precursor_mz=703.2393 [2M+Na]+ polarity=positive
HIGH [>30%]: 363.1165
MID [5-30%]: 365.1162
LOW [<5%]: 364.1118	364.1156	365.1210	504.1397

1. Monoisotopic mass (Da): 340.1257
2. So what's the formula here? C16H21FN2O3S
3. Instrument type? Bruker timsTOF Pro 2
4. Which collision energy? 40 eV
